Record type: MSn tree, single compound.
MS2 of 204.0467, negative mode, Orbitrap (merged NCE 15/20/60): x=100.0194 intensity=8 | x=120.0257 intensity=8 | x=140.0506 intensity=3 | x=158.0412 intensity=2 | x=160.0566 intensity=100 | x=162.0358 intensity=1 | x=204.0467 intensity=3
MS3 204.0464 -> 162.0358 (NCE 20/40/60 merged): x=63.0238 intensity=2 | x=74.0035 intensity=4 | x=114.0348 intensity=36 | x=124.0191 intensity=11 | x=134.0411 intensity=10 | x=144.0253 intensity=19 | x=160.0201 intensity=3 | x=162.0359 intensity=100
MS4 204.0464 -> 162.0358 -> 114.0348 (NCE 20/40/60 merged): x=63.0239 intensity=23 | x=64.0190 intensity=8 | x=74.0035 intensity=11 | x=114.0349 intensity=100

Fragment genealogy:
C11H7FNO2- -(C2H2O)-> C9H5FNO- -(CHFO)-> C8H4N-
By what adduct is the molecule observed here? [M-H]-. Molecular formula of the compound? C11H8FNO2. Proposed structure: N#Cc1cc(F)cc(C2(C(=O)O)CC2)c1.
